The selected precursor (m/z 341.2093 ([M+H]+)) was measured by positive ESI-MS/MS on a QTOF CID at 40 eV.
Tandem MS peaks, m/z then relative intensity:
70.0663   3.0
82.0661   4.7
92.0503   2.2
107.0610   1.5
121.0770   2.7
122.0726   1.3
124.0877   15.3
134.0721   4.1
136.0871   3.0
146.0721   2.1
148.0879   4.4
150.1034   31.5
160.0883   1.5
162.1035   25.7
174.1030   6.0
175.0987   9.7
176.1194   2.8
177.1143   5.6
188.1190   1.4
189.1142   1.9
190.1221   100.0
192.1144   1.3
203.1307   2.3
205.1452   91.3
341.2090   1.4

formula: C18H24N6O
smiles: O=C(CN1CCN(c2cc(C3CC3)n[nH]2)CC1)NCc1cccnc1
